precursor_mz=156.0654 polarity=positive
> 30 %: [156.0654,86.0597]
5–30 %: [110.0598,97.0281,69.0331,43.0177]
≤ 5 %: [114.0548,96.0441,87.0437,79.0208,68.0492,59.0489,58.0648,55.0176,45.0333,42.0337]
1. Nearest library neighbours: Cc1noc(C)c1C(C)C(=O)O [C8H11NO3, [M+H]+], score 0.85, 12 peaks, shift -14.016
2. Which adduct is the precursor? [M+H]+
3. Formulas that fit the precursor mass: C5H11F2NS (+0.6 ppm), C7H9NO3 (-0.8 ppm)
4. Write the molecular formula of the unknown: C7H9NO3
5. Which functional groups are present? carboxylic acid
6. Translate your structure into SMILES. Cc1noc(C)c1CC(=O)O
7. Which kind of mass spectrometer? Orbitrap ID-X
8. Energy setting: NCE 20%
